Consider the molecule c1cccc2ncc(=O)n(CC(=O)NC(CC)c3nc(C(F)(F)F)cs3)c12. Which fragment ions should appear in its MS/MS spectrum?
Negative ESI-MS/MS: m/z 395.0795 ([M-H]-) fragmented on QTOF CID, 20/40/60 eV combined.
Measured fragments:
Low abundance (0-5%): 129.0456 [C8H5N2-] / 235.0125
Less abundant (5-30%): 77.0403 / 151.9794 [C4HF3NS-] / 283.1071
Abundant (30-100%): 159.0571 / 395.0793 [C17H14F3N4O2S-]
Collision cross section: 196.4
